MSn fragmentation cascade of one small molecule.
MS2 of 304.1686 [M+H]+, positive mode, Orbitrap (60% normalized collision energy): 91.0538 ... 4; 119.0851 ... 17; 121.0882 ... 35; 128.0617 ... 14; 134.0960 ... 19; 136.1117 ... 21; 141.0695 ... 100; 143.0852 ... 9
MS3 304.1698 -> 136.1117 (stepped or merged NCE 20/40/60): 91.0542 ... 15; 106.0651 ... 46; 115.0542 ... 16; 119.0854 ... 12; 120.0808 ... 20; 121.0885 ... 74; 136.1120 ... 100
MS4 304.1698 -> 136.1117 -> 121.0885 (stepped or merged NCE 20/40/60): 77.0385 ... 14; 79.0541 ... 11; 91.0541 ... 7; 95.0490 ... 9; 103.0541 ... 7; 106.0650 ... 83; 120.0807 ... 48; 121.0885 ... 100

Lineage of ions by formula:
C21H22NO+ -(C12H8O)-> C9H14N+ -(CH3)-> C8H11N+
Q: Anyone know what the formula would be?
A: C21H21NO
Q: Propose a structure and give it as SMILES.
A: Cc1cc(C)c(NC(=O)Cc2cccc3ccccc23)c(C)c1
